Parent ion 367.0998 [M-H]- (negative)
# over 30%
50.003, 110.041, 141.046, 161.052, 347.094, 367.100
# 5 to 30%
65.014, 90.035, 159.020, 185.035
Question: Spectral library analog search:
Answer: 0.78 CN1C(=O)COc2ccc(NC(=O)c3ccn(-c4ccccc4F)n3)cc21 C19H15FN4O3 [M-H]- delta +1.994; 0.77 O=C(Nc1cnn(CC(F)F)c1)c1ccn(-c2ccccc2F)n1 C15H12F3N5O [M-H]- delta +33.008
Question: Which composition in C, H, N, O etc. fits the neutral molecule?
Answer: C19H14F2N4O2
Question: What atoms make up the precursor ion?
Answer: C19H13F2N4O2-
Question: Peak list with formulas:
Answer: 347.094 C19H12FN4O2-; 161.052 C9H6FN2-; 141.046 C9H5N2-; 110.041 C6H5FN-; 50.003 C3N-
Question: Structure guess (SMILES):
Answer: C=CC(=O)Nc1cc(NC(=O)c2cnn(-c3ccccc3F)c2)ccc1F
Question: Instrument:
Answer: Orbitrap ID-X, MSn scans merged into one pseudo-MS2
Question: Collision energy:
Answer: NCE 20/30/40/60 merged
